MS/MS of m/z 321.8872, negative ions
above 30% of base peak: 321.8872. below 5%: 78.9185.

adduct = [M-H]-
formula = C12H7Br2N
class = Benzene and substituted derivatives
np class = Alkaloids > Tryptophan alkaloids
name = 2,7-dibromo-9H-carbazole
smiles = [nH]1c2cc(Br)ccc2c2ccc(Br)cc12
reported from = Kyrtuthrix maculans
instrument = Orbitrap ID-X
collision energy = NCE 20%
